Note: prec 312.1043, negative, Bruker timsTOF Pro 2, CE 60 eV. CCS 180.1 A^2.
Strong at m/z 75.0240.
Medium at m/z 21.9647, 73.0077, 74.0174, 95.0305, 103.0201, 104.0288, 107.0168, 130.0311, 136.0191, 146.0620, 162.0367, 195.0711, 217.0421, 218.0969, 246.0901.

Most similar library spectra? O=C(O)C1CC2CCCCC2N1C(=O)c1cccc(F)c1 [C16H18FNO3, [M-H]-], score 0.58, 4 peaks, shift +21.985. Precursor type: [M-H]-. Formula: C18H16FNO3. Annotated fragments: 246.0901 C17H12NO-; 218.0969 C16H12N-; 162.0367 C9H5FNO-; 95.0305 C6H4F-; 75.0240 C6H3-. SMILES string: Cc1ccc2c(c1)CN(C(=O)c1cc(F)cc(C(=O)O)c1)CC2. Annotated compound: 3-fluoro-5-(7-methyl-1,2,3,4-tetrahydroisoquinoline-2-carbonyl)benzoic acid.
